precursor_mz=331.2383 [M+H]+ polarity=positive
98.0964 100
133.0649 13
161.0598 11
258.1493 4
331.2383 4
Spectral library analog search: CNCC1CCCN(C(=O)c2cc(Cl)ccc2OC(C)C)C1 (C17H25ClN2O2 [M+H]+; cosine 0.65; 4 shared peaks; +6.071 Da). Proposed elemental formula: C20H30N2O2. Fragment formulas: 258.1493 C16H20NO2+; 161.0598 C10H9O2+; 133.0649 C9H9O+; 98.0964 C6H12N+. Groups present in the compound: amide; phenol; tertiary amine; benzene ring; piperidine. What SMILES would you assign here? CCN(CC)CC1CCN(C(=O)C2CC2c2cccc(O)c2)CC1. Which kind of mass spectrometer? Orbitrap ID-X. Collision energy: NCE 30%.
